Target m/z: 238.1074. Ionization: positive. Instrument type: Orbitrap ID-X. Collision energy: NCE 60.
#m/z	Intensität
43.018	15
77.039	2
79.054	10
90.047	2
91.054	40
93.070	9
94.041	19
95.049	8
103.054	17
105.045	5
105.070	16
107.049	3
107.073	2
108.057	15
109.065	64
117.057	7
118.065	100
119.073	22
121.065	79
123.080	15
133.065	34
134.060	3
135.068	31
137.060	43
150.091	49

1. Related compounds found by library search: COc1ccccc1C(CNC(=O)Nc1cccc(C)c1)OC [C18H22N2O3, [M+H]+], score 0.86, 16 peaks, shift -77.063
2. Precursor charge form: [M+H]+
3. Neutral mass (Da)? 237.1001
4. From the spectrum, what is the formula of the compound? C12H15NO4
5. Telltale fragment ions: 121.065 = methoxybenzyl, 91.054 = benzyl/tropylium
6. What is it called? 2-acetamido-3-(4-methoxyphenyl)propanoic Acid
7. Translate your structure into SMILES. COc1ccc(CC(NC(C)=O)C(=O)O)cc1
